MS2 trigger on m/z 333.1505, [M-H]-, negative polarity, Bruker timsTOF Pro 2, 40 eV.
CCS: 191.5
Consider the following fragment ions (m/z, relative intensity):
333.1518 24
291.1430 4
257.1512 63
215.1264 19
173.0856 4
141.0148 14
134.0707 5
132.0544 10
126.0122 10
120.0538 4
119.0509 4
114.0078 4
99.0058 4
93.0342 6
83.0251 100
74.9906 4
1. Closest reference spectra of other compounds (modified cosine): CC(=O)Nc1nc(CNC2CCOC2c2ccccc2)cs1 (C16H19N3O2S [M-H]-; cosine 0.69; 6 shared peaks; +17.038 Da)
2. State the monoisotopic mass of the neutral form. 334.1576
3. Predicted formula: C15H22N6OS
4. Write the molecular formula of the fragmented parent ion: C15H21N6OS-
5. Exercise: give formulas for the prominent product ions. 134.0707 C7H8N3-; 132.0544 C7H6N3-; 126.0122 C4H4N3S-
6. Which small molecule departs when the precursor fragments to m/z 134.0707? C8H13N3OS
7. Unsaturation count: 8
8. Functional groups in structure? amide; secondary amine; thiazole
9. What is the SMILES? CC(=O)Nc1nc(CNC2CCc3nc(C(C)C)nn3C2)cs1
